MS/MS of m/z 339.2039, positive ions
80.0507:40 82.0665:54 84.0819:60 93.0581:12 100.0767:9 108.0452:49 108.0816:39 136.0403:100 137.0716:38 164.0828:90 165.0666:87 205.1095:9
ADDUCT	[M+H]+
CANDIDATE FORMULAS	C9H23F5N8 (+0.1 ppm), C14H31N2O5P (-1.3 ppm), C16H26N4O4 (+3.6 ppm), C18H30ClF3 (-6.5 ppm), C15H29F2N2O2P (+9.3 ppm); 27 CHNOPSFCl formulas within 10 ppm
FORMULA	C16H26N4O4
FRAGMENTS	165.0666 C8H9N2O2+; 164.0828 C8H10N3O+; 136.0403 C7H6NO2+; 108.0816 C7H10N+; 108.0452 C6H6NO+; 84.0819 C5H10N+; 82.0665 C5H8N+; 80.0507 C5H6N+
GROUPS	amide; alcohol; methoxy; tertiary amine; pyrrolidine
SMILES	COCC(O)CN1CCC(NC(=O)c2c(C)c(C)nn(C)c2=O)C1
INSTRUMENT	Bruker timsTOF Pro 2
COLLISION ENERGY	60 eV
